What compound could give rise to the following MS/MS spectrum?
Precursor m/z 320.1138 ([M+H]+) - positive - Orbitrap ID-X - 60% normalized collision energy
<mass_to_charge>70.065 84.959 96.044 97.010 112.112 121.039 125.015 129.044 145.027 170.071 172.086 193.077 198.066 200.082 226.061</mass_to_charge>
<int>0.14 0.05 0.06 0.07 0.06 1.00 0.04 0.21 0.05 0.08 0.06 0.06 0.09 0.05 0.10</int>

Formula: C17H13N5O2
Smiles: Cn1c(C(=O)Nc2cccnc2)cc2c(=O)n3ccccc3nc21
